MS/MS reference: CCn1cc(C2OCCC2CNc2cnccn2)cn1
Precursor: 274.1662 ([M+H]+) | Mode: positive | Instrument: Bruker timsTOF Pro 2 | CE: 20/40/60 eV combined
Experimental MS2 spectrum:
idx	Product m/z	intensity [%]	annotation
1	79.0296	6	C4H3N2+
2	81.0452	6	C4H5N2+
3	94.0656	6	C6H8N+
4	107.0608	3	C6H7N2+
5	108.0562	31	C5H6N3+
6	109.0774	4	C6H9N2+
7	121.0765	8	C7H9N2+
8	136.0999	2	C8H12N2+
9	137.1078	5	C8H13N2+
10	149.1082	7	C9H13N2+
11	167.1185	100	C9H15N2O+
12	179.1188	18	C10H15N2O+
13	274.1672	2	C14H20N5O+
CCS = 164.1
